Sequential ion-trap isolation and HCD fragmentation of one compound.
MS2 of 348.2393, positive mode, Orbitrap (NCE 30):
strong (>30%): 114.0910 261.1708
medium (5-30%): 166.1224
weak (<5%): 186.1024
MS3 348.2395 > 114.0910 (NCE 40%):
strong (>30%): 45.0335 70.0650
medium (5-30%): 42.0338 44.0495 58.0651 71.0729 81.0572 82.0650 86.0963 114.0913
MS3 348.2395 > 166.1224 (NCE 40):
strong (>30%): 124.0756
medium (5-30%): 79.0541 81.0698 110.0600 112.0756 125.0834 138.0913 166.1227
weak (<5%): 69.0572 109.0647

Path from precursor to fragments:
C18H30N5O2+ -(C12H18N4O)-> C6H12NO+
C18H30N5O2+ -(C8H14N4O)-> C10H16NO+
Which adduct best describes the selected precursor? [M+H]+. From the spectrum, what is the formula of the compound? C18H29N5O2. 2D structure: CN(CCN1CCOCC1)C(=O)C1CCC(Nc2cnccn2)CC1.
